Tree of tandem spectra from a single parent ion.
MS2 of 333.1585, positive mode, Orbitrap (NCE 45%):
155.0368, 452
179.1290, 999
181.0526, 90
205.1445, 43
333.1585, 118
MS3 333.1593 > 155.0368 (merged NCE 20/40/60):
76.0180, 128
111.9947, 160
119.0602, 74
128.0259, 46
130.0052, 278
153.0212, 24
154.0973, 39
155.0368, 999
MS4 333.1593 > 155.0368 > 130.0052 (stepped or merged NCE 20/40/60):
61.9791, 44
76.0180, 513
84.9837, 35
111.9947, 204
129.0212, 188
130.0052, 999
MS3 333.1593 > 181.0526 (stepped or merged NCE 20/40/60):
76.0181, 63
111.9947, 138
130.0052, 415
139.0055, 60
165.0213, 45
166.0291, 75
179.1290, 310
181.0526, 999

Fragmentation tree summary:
C16H22ClN6+ -(C9H14N4)-> C7H8ClN2+
C16H22ClN6+ -(C7H12N4)-> C9H10ClN2+
{"adduct": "[M+H]+", "formula": "C16H21ClN6", "smiles": "Cc1cc(N(C)C)nc(N2CCN(c3ccc(Cl)cn3)CC2)n1"}
